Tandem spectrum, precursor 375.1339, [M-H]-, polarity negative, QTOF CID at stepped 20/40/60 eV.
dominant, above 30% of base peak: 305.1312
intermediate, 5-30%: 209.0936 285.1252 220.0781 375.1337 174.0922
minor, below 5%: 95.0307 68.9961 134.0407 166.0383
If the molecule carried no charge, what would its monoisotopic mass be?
376.1410
Parent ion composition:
C17H19F4N2O3-
Major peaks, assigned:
305.1312 C16H18FN2O3-, 285.1252 C16H17N2O3-, 209.0936 C10H13N2O3-
State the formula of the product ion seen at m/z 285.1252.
C16H17N2O3-
Neutral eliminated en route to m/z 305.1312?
CHF3
What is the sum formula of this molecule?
C17H20F4N2O3
Hydrogen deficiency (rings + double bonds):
7
Which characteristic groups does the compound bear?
amide, alcohol, benzene ring, pyrrolidine, trifluoromethyl, aryl fluoride
2D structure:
c1ccc(F)c(C(=O)NC(C(=O)N2CCC(O)(C(F)(F)F)C2)C(C)C)c1
Identity:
2-fluoro-N-{1-[3-hydroxy-3-(trifluoromethyl)pyrrolidin-1-yl]-3-methyl-1-oxobutan-2-yl}benzamide
